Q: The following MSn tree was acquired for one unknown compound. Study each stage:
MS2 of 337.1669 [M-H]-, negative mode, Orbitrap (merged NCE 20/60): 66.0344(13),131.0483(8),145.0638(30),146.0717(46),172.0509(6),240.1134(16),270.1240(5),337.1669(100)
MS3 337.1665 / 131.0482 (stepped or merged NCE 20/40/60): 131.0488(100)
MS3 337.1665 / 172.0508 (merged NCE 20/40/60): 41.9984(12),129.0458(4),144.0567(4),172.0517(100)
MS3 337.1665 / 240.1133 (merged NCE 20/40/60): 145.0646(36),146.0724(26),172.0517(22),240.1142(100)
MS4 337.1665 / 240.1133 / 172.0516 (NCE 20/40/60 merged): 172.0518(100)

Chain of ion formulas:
C19H21N4O2-, minus C12H16NO2 gives C7H5N3-
C19H21N4O2-, minus C10H15NO gives C9H6N3O-
C19H21N4O2-, minus C5H7NO gives C14H14N3O-, minus C5H8 gives C9H6N3O-
1. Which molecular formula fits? C19H22N4O2
2. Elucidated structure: Cc1nc2ccc(NC(=O)CC3(n4cccc4)CCOCC3)cc2[nH]1
3. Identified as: N-(2-methyl-1H-benzimidazol-6-yl)-2-[4-(1H-pyrrol-1-yl)tetrahydro-2H-pyran-4-yl]acetamide
